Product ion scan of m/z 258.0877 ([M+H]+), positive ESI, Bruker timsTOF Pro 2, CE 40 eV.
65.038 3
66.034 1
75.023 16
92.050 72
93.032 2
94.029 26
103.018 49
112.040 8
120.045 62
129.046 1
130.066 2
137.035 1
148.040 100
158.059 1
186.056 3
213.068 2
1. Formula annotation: C13H11N3O3
2. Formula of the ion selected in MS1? C13H12N3O3+
3. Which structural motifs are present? amide, benzene ring, pyridine
4. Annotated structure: NC(=O)c1cccc(C(=O)Nc2ncccc2O)c1
5. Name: N1-(3-hydroxypyridin-2-yl)benzene-1,3-dicarboxamide
